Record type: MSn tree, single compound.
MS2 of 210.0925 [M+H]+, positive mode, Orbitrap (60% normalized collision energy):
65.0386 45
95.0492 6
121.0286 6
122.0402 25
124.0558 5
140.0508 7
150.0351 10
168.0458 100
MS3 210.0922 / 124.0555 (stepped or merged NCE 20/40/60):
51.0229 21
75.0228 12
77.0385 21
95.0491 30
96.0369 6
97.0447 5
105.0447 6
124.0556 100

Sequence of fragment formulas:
C11H13FNO2+, minus C4H6O2 gives C7H7FN+
Q: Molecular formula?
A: C11H12FNO2
Q: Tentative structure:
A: O=C(O)c1ccc(F)c(N2CCCC2)c1
Q: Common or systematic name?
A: 4-fluoro-3-(pyrrolidin-1-yl)benzoic acid
